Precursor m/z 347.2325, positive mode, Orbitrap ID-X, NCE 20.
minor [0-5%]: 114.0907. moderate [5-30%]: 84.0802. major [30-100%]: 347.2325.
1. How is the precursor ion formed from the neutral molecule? [M+H]+
2. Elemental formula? C20H30N2O3
3. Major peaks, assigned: 114.0907 C6H12NO+; 84.0802 C5H10N+
4. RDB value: 7
5. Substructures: amide, methoxy, tertiary amine, benzene ring, piperidine, pyrrolidine
6. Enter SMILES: COc1ccc(CCC(=O)N2CCC(N3CCC(OC)C3)CC2)cc1
